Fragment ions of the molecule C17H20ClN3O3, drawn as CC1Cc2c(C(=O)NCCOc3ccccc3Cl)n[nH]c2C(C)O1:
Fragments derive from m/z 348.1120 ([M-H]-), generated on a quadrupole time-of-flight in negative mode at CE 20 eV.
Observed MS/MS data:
126.995 100%
220.106 26%
220.113 10%
348.109 11%
Ion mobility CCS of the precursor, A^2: 199.5
